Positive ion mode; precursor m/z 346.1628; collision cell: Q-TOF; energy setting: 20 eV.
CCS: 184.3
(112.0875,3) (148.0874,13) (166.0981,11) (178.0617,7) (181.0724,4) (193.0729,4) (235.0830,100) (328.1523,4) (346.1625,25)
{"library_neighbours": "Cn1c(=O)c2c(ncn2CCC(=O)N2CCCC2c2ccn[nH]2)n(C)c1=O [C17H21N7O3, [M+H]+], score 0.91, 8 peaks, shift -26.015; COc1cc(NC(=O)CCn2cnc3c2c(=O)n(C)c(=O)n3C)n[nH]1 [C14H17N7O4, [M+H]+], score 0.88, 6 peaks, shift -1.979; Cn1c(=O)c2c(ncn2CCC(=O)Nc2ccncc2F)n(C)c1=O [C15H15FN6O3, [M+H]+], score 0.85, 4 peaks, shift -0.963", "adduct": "[M+H]+", "candidate_formulas": "C15H19N7O3 (+1.7 ppm), C14H24ClN5O3 (-3.6 ppm), C14H29ClFNO3S (+4.2 ppm), C15H21F6NO (+8.1 ppm); 53 CHNOPSFCl formulas within 10 ppm", "formula": "C15H19N7O3", "precursor_ion": "C15H20N7O3+", "fragments": "235.0830 C10H11N4O3+, 166.0981 C8H12N3O+, 148.0874 C8H10N3+", "smiles": "Cc1nn(C)cc1NC(=O)CCn1cnc2c1c(=O)n(C)c(=O)n2C", "name": "N-(1,3-dimethyl-1H-pyrazol-4-yl)-3-(1,3-dimethyl-2,6-dioxo-2,3,6,7-tetrahydro-1H-purin-7-yl)propanamide"}
